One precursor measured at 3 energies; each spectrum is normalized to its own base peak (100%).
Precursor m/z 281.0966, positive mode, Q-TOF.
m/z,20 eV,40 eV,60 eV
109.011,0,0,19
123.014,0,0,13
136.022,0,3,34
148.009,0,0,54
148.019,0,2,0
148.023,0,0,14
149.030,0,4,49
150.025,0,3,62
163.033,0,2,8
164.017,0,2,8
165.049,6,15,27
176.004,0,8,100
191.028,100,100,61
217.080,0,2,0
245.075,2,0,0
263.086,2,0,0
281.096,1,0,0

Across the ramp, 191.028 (C9H7N2OS+) is the base peak at the low end and 176.004 (C8H4N2OS+) at the high end.
Question: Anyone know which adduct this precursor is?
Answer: [M+H]+
Question: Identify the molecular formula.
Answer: C13H16N2O3S
Question: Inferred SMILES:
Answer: Cn1c(=NC(=O)C(O)C(C)(C)O)sc2ccccc21
Question: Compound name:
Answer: 2,3-dihydroxy-3-methyl-N-(3-methyl-2,3-dihydro-1,3-benzothiazol-2-ylidene)butanamide
